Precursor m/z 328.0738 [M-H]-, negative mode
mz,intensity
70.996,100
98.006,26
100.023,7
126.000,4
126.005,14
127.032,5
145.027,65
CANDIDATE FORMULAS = C14H14F3N3OS (+0.3 ppm), C9H9F6N7 (-3.9 ppm), C16H15ClF3NO (+5.0 ppm), C9H17FN3O7P (+6.9 ppm), C9H12ClF4N7 (+9.7 ppm); 74 CHNOPSFCl formulas within 10 ppm
FORMULA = C14H14F3N3OS
FRAGMENTS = 145.027 C7H4F3-; 126.000 C5H4NOS-; 100.023 C4H6NS-; 98.006 C4H4NS-
SMILES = s1cnc(C)c1CNC(=O)NCc1cccc(C(F)(F)F)c1
INSTRUMENT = Bruker timsTOF Pro 2
COLLISION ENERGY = 60 eV
CCS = 175.2
